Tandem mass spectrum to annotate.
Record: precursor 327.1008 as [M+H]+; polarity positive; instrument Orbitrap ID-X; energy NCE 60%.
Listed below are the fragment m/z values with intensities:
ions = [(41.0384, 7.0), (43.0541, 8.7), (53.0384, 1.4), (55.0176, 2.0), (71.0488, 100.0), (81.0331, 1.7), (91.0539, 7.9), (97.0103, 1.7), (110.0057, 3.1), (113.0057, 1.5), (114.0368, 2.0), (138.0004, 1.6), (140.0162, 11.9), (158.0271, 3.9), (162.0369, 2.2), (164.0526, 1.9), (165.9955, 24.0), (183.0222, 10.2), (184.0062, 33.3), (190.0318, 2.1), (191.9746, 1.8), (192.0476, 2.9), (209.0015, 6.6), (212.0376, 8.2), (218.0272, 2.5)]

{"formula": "C14H18N2O5S", "groups": "ester; amide; thiophene", "name": "ethyl 4-carbamoyl-3-methyl-5-[(tetrahydrofuran-2-ylcarbonyl)amino]thiophene-2-carboxylate", "smiles": "CCOC(=O)c1sc(NC(=O)C2CCCO2)c(C(N)=O)c1C"}
